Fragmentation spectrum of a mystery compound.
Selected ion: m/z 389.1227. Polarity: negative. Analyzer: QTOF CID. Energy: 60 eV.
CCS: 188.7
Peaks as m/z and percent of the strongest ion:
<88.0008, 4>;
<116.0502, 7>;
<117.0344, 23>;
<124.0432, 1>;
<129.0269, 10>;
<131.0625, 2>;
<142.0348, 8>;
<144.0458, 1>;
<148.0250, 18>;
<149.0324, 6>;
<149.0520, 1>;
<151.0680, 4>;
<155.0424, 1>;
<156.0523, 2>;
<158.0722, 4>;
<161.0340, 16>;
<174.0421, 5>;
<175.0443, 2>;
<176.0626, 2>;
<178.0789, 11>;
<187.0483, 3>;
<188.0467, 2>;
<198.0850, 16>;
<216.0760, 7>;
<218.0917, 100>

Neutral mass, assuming [M-H]-: 389.1227 + 1.0073 = 390.1300 Da.
My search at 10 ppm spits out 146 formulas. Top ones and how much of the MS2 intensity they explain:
C19H17F3N4O2 -1.0 ppm, 100%
C14H18ClF3N8 +1.2 ppm, 100%
C14H23FN6O2S2 -2.1 ppm, 100%
C12H17F3N10S -2.7 ppm, 100%
Both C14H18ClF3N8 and C19H17F3N4O2 rationalize the MS/MS pattern to the same extent, and the correct formula is C19H17F3N4O2 (-1.0 ppm, RDBE 12).
The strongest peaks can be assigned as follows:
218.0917 C9H11F3N3-, loss of C10H5NO2
198.0850 C9H10F2N3-, loss of C10H6FNO2
178.0789 C9H9FN3-, loss of C10H7F2NO2
161.0340 C6H4F3N2-, loss of C13H12N2O2
148.0250 C5H3F3N2-, loss of C14H13N2O2
142.0348 C6H4F2N2-, loss of C13H12FN2O2
129.0269 C5H3F2N2-, loss of C14H13FN2O2
Confirmed: O=C(c1ocnc1-c1ccccc1)N1CCCC(c2ncc(C(F)(F)F)[nH]2)C1 (C19H17F3N4O2).
